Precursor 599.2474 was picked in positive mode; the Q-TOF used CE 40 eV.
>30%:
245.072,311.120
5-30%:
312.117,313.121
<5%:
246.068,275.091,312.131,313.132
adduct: [2M+Na]+
formula: C16H20N2OS
fragments: 245.072 C11H14N2NaOS+
rdbe: 8
smiles: O=C(NC1(c2nccs2)CCCC1)C1CC2C=CC1C2
